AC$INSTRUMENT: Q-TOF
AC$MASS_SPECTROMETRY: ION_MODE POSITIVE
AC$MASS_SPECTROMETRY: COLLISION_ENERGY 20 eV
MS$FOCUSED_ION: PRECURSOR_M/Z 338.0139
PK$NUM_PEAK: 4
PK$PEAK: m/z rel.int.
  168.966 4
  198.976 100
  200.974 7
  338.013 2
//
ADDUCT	[M+H]+
FORMULA	C13H12BrN3O3
SMILES	COc1ccc(Br)cc1Cn1nc(C(N)=O)ccc1=O
